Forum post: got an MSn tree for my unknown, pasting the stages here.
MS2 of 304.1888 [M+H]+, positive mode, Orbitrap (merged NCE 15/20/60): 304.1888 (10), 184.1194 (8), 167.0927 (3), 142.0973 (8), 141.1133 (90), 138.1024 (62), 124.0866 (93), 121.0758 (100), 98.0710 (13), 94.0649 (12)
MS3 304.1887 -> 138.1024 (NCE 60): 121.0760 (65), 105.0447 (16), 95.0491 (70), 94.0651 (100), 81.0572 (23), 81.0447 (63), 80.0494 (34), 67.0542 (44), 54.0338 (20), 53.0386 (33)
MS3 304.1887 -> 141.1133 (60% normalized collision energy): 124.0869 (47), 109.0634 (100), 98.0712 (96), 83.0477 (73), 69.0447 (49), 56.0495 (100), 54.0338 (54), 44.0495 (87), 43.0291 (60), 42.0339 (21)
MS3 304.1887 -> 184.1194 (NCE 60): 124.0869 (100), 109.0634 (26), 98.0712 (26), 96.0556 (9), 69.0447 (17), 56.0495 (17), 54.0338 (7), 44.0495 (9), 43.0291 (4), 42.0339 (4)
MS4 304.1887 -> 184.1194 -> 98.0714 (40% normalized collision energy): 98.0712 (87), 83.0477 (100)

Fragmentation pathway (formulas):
C14H22N7O+ -(C7H10N4O)-> C7H12N3+
C14H22N7O+ -(C8H9N3O)-> C6H13N4+
C14H22N7O+ -(C7H8N2)-> C7H14N5O+ -(C3H6N2O)-> C4H8N3+
1. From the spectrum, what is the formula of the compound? C14H21N7O
2. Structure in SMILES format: CCc1nc(C(C)NC(=O)NC2CCCc3cn[nH]c32)n[nH]1
